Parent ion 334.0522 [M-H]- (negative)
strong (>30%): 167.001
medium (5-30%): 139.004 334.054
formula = C16H15Cl2N3O
precursor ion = C16H14Cl2N3O-
fragments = 167.001 C7H4ClN2O-
groups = urea, benzene ring, pyridine, aryl chloride
smiles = O=C(NCc1ccc(Cl)cn1)N1CCc2c(Cl)cccc2C1
name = 5-chloro-N-[(5-chloropyridin-2-yl)methyl]-1,2,3,4-tetrahydroisoquinoline-2-carboxamide
instrument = Bruker timsTOF Pro 2
collision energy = 20/40 eV combined
ccs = 179.9
